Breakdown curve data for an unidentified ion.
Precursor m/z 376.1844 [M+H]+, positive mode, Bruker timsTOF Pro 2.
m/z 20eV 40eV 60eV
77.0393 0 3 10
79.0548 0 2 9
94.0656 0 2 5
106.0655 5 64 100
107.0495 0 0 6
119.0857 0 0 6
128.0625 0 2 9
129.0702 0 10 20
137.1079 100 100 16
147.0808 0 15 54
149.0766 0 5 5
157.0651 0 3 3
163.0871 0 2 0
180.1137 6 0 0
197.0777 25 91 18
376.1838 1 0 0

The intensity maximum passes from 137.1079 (C8H13N2+) at low energy to 106.0655 (C7H8N+) at high energy.
FRAGMENTS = 197.0777 C11H11F2O+, 147.0808 C10H11O+, 137.1079 C8H13N2+, 129.0702 C10H9+, 106.0655 C7H8N+
FORMULA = C20H23F2N3O2
SMILES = Cc1ccc(CN(C)C(=O)NC2CCCc3cc(OC(F)F)ccc32)nc1
